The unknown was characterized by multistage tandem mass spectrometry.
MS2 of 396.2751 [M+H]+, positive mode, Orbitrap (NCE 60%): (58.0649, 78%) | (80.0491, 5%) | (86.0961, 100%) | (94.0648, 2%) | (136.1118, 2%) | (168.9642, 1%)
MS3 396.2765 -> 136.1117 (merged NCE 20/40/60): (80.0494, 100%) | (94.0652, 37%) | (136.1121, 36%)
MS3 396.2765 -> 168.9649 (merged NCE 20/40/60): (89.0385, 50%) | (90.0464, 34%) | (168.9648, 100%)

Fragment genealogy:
C23H34N5O+ -(C14H20N4O)-> C9H14N+
FORMULA	C23H33N5O
NAME	N-{1-[3-(dimethylamino)propyl]-2-methyl-1H-benzimidazol-5-yl}-4-methyl-2-(1H-pyrrol-1-yl)pentanamide
SMILES	c1cc2c(cc1NC(=O)C(CC(C)C)n1cccc1)nc(C)n2CCCN(C)C
